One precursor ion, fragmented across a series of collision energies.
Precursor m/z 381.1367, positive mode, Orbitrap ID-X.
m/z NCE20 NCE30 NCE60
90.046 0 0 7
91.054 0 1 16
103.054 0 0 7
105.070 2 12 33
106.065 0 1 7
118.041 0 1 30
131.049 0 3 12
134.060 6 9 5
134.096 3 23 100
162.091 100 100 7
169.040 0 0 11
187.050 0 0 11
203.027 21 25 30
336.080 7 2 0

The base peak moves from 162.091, C10H12NO+, at the lowest energy to 134.096, C9H12N+, at the highest.
Question: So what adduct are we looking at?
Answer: [M+H]+
Question: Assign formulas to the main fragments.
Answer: 203.027 C10H7N2OS+, 187.050 C10H7N2O2+, 169.040 C10H5N2O+, 162.091 C10H12NO+, 134.096 C9H12N+, 131.049 C9H7O+, 91.054 C7H7+
Question: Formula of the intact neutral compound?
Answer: C20H20N4O2S
Question: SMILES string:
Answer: CN(C)C(=O)c1ccc(CNC(=O)c2ncsc2Nc2ccccc2)cc1
